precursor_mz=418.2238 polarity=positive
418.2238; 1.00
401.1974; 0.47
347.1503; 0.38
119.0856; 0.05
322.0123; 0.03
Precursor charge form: [M+H]+. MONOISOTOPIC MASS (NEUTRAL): 417.2165. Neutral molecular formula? C24H27N5O2. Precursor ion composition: C24H28N5O2+. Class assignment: Organoheterocyclic compounds > Quinolines and derivatives > Aminoquinolines and derivatives. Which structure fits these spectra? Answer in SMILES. COCCOc1ccc2c(c1)ncn2-c1ccc2cccc(N3CCC(N)CC3)c2n1. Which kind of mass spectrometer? Orbitrap ID-X. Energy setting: NCE 20%.
